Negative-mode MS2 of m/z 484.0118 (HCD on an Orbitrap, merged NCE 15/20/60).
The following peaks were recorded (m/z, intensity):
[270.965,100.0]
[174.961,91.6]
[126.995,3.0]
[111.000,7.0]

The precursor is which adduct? [M-H]-. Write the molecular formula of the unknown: C20H20ClNO5S3. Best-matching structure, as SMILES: Clc1ccc(S(=O)(=O)C(CNS(=O)(=O)c2ccc(OCC)cc2)c2cccs2)cc1.
